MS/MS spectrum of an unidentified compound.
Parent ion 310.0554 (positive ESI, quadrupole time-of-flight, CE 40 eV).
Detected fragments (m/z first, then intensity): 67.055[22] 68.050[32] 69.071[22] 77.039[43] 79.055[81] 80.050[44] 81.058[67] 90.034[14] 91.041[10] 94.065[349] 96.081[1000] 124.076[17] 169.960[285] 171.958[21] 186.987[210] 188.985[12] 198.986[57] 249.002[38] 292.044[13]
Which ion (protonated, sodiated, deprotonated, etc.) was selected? [M+H]+
Formula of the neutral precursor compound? C13H16BrN3O
Structure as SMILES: O=C(NCc1ncccc1Br)C12CCC1CNC2
